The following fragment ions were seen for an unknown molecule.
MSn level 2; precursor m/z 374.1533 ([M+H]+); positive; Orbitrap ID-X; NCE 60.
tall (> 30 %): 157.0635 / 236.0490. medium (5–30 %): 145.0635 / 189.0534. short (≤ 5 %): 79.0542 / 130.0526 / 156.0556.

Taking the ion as [M+H]+, the neutral mass is 374.1533 - 1.0073 = 373.1460 Da.
Taking C19H23N3O3S from the 44 candidates at 5 ppm (0.0 ppm error, RDBE 10).
Assign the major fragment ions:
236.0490 C10H10N3O2S+, loss of C9H14O
145.0635 C8H7N3+, loss of C11H17O3S
130.0526 C8H6N2+, loss of C11H18NO3S
79.0542 C6H7+, loss of C13H17N3O3S
Matched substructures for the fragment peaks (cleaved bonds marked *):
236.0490 *CN(*)c1ncnc2ccc(S(C)(=O)=O)cc12
130.0526 *c1ccc2ncnc(*)c2c1
We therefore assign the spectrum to CS(=O)(=O)c1ccc2ncnc(N3CC4(CCOCC4)C3C3CC3)c2c1, a compound of formula C19H23N3O3S.
